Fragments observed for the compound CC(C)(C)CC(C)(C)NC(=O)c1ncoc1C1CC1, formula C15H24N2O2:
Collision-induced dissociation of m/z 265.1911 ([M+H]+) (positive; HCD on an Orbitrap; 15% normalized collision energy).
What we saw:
Major (30-100%)	153.0659
Moderate (5-30%)	136.0393 / 57.0697
Minor (0-5%)	265.1921
